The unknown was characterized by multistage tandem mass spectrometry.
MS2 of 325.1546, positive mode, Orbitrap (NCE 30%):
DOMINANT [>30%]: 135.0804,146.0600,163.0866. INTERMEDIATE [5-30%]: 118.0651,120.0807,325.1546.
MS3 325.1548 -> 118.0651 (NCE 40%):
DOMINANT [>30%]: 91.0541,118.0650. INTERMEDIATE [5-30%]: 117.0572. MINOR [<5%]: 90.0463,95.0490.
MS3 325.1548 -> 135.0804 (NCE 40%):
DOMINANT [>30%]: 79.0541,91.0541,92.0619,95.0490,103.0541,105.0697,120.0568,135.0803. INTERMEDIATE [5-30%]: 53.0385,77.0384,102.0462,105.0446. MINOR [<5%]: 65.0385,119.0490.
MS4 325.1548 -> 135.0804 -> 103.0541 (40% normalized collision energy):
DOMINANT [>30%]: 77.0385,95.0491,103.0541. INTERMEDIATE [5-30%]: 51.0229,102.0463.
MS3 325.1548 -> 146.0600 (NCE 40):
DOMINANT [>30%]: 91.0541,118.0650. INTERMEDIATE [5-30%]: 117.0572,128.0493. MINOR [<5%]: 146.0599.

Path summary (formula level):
C19H21N2O3+ -(C11H13NO3)-> C8H8N+
C19H21N2O3+ -(C10H10N2O2)-> C9H11O+ -(CH4O)-> C8H7+
C19H21N2O3+ -(C10H13NO2)-> C9H8NO+
{"adduct": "[M+H]+", "formula": "C19H20N2O3", "smiles": "COc1cc(CC(=O)Nc2cccc3c2CCNC3=O)ccc1C"}
